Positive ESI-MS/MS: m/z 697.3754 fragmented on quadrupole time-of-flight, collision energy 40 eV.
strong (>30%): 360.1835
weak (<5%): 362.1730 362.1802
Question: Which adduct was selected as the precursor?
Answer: [2M+Na]+
Question: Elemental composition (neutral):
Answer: C16H27N5OS
